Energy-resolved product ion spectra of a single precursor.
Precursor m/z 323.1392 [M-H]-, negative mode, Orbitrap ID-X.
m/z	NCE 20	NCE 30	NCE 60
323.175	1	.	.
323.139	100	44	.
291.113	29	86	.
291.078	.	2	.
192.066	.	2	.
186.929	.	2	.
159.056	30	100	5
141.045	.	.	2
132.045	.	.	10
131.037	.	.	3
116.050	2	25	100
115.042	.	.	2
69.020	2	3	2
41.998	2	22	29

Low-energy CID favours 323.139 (C19H19N2O3-), whereas high-energy CID favours 116.050 (C8H6N-).
{"fragments": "291.113 C18H15N2O2-; 159.056 C9H7N2O-; 116.050 C8H6N-; 41.998 CNO-", "formula": "C19H20N2O3", "smiles": "C(=O)(NCC(OC)c1cccc(OC)c1)c1cc2ccccc2[nH]1"}
